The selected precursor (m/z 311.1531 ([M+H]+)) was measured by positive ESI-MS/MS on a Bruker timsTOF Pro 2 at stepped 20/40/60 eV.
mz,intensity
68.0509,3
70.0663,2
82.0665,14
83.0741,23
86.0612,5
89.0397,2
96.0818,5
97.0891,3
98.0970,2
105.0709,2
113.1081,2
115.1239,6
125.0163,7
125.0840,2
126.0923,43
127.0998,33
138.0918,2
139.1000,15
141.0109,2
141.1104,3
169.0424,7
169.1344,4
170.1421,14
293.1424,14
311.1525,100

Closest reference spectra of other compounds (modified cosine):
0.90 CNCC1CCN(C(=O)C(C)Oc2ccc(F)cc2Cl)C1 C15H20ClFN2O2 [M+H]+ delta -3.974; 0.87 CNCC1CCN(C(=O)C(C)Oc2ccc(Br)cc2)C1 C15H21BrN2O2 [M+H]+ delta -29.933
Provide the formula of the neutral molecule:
C16H23ClN2O2
Structure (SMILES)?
CNCC1CCN(C(=O)C(C)Oc2ccc(Cl)cc2C)C1
